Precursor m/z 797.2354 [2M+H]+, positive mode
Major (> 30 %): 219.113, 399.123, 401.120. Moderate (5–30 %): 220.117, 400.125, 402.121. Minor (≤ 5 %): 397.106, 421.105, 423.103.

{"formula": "C20H19ClN4O3", "fragments": "219.113 C12H15N2O2+", "groups": "amide; phenol; tertiary amine; benzene ring; piperazine; aryl chloride", "smiles": "n1nc(-c2ccccc2Cl)oc1CN1CCN(C(=O)c2cccc(O)c2)CC1", "instrument": "Bruker timsTOF Pro 2", "collision_energy": "40 eV", "ccs": "271.3"}
